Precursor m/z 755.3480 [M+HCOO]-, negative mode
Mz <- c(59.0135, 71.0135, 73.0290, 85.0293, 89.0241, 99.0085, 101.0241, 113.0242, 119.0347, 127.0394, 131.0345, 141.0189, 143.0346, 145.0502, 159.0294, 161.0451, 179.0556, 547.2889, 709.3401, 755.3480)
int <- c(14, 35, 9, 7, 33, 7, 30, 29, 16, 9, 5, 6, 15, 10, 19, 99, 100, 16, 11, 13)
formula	C36H54O14
class	Steroid lactones
np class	Terpenoids; Steroids
smiles	COC1C(O)C(OC2CCC3(C=O)C(CCC4C3CCC3(C)C(C5=CC(=O)OC5)CCC43O)C2)OC(C)C1OC1OC(CO)C(O)C(O)C1O
name	Boivinide A
reported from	Strophanthus boivinii, Apocynum cannabinum
instrument	Orbitrap ID-X
collision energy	NCE 20
